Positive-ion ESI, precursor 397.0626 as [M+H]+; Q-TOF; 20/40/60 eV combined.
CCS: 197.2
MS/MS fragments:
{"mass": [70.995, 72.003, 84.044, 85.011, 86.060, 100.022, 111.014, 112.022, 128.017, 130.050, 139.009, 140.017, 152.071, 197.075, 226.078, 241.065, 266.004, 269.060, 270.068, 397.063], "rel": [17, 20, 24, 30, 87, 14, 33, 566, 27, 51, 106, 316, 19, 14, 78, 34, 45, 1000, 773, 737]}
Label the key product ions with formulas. 266.004 C12H9ClNO2S+, 140.017 C6H6NOS+, 130.050 C5H8NO3+, 112.022 C5H6NS+, 86.060 C4H8NO+. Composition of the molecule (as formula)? C17H17ClN2O5S. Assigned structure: Cc1nc(COc2ccc(Cl)cc2)sc1C(=O)N1CCOCC1C(=O)O.
